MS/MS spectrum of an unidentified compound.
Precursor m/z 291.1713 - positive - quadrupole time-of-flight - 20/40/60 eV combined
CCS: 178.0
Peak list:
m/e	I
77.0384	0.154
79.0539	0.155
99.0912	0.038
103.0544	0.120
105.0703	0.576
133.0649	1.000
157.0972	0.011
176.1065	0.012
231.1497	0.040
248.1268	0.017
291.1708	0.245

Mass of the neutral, [M+H]+ basis: 291.1713 - 1.0073 = 290.1640 Da
There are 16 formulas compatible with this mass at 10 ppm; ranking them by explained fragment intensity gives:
C16H22N2O3 +3.4 ppm, 90%
C14H19FN6 -5.2 ppm, 47%
C9H19FN8O2 +8.7 ppm, 45%
C11H20F2N6O -9.1 ppm, 44%
C10H23N6O2P +6.9 ppm, 37%
Peak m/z 157.0972 is consistent with C7H13N2O2+, a subformula of C16H22N2O3 but not of C14H19FN6.
Best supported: C16H22N2O3, mass error +3.4 ppm, RDBE 7.
Fragment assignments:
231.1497 C14H19N2O+, loss of acetic acid (C2H4O2)
133.0649 C9H9O+, loss of C7H14N2O2
105.0703 C8H9+, loss of C8H14N2O3
103.0544 C8H7+, loss of C8H16N2O3
99.0912 C5H11N2+, loss of C11H12O3
79.0539 C6H7+, loss of C10H16N2O3
77.0384 C6H5+, loss of C10H18N2O3; phenyl
These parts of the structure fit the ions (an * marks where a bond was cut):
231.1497 *CN1CCN(C(=O)c2cc(C)cc(C)c2)CC1
133.0649 *C(=O)c1cc(C)cc(C)c1
105.0703 *c1cc(C)cc(C)c1
103.0544 *c1cc(C)cc(C)c1
Annotation: c1(C)cc(C)cc(C(=O)N2CCN(CCC(=O)O)CC2)c1, C16H22N2O3
